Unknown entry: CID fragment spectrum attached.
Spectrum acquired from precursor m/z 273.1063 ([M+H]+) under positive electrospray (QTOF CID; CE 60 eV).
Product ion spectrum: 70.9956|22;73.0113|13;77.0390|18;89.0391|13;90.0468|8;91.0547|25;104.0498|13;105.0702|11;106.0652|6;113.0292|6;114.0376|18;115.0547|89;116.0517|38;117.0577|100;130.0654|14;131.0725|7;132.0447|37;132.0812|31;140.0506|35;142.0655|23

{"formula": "C15H16N2OS", "smiles": "Cc1nc(C)c(C(=O)N2c3ccccc3CC2C)s1"}
